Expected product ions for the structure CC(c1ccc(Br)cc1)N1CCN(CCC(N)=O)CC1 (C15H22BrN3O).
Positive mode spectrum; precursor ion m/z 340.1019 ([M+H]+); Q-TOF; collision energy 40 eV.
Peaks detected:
m/z;相対強度;帰属
70.066;5;C4H8N+
78.046;4;C6H6+
84.068;2;C4H8N2+
97.077;5;C5H9N2+
99.092;82;C5H11N2+
103.055;8;C8H7+
104.063;100;C8H8+
158.130;4;C7H16N3O+
182.981;74;C8H8Br+
281.065;5;C13H18BrN2+
Collision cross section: 178.1
